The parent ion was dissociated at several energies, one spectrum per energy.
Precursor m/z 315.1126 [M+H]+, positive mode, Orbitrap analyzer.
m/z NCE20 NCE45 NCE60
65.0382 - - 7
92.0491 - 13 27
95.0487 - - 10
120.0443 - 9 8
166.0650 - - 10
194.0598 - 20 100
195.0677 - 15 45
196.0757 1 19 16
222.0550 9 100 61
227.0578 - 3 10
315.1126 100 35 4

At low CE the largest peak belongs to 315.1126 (C20H15N2O2+); by high CE, 194.0598 (C13H8NO+) is largest.
Question: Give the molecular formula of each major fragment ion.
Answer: 222.0550 C14H8NO2+, 196.0757 C13H10NO+, 195.0677 C13H9NO+, 194.0598 C13H8NO+, 166.0650 C12H8N+, 92.0491 C6H6N+
Question: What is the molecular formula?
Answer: C20H14N2O2
Question: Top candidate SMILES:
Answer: O=C(Nc1ccccc1)c1ccc(-c2nc3ccccc3o2)cc1
